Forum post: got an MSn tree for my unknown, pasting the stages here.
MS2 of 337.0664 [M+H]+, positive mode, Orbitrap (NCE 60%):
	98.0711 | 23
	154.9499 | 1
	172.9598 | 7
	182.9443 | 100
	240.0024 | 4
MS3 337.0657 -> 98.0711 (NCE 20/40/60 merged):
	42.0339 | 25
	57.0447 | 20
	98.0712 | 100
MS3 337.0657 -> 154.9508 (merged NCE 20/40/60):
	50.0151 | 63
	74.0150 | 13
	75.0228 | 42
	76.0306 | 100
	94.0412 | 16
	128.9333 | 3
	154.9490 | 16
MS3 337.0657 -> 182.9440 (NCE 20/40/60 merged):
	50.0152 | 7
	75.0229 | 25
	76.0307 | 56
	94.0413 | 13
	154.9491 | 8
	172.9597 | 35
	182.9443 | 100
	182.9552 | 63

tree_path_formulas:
C14H18BrN4O+ -(C10H10BrNO)-> C4H8N3+
C14H18BrN4O+ -(C7H14N4)-> C7H4BrO+
{"formula": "C14H17BrN4O", "smiles": "Brc1cccc(C(=O)NCC(C)n2nc(C)nc2C)c1"}
